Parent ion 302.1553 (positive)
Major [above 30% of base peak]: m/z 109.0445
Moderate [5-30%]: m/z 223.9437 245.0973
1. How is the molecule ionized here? [M+H]+
2. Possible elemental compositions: C10H22ClF2N5O (-0.2 ppm), C18H20FNO2 (+0.7 ppm), C9H23N3O8 (-1.6 ppm), C13H23F4NS (-2.4 ppm); 12 CHNOPSFCl formulas within 5 ppm
3. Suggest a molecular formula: C18H20FNO2
4. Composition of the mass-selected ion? C18H21FNO2+
5. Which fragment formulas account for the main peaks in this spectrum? 245.0973 C15H14FO2+; 109.0445 C7H6F+
6. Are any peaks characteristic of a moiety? 109.0445 = fluorobenzyl
7. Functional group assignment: methoxy; secondary amine; benzene ring; aryl fluoride
8. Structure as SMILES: COc1cc(CNC2CC2)ccc1OCc1ccc(F)cc1
9. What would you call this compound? N-{4-[(4-fluorobenzyl)oxy]-3-methoxybenzyl}cyclopropanamine
10. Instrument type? Orbitrap ID-X
11. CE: NCE 15
